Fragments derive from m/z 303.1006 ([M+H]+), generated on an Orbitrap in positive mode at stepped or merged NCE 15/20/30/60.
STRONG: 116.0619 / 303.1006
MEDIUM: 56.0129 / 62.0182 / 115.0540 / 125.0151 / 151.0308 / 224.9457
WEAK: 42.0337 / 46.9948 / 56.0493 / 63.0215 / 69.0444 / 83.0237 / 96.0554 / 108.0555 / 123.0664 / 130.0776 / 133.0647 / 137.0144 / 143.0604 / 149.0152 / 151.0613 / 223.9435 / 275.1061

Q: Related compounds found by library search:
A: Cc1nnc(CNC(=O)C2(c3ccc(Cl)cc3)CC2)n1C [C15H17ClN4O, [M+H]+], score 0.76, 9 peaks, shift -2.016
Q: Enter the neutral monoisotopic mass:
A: 302.0934
Q: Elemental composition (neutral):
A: C15H15ClN4O
Q: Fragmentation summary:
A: 151.0613 C6H7N4O+, 151.0308 C9H8Cl+, 125.0151 C7H6Cl+, 116.0619 C9H8+, 115.0540 C9H7+, 56.0493 C3H6N+, 56.0129 C2H2NO+, 42.0337 C2H4N+
Q: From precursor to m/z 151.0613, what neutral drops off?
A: C9H9Cl
Q: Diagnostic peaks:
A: 125.0151 = chlorobenzyl
Q: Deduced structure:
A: O=C(N1CCn2ncnc2C1)C1(c2cccc(Cl)c2)CC1
